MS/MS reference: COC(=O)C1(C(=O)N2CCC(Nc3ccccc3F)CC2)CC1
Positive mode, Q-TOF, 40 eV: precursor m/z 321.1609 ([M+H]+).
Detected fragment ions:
Peak: 206.0618 / 0.04; Peak: 193.0781 / 0.07 [C10H10FN2O+]; Peak: 178.0869 / 0.07; Peak: 156.0666 / 0.02 [C7H10NO3+]; Peak: 150.0722 / 0.10 [C9H9FN+]; Peak: 127.0400 / 1.00 [C6H7O3+]; Peak: 110.0606 / 0.05 [C6H8NO+]; Peak: 99.0446 / 0.05 [C5H7O2+]; Peak: 97.0293 / 0.14; Peak: 95.0135 / 0.41; Peak: 84.0812 / 0.03 [C5H10N+]; Peak: 82.0656 / 0.03 [C5H8N+]
CCS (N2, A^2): 169.9
